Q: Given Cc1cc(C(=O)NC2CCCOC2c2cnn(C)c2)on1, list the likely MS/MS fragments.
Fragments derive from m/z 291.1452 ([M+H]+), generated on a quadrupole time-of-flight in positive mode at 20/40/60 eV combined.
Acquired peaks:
291.1461 3
253.1117 2
209.0929 12
187.1092 3
165.1031 100
140.0284 4
137.0715 10
127.0506 3
123.0557 2
121.0766 3
110.0240 5
109.0765 8
95.0606 46
83.0605 4
83.0494 6
82.0289 8
Ion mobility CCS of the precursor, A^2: 171.1
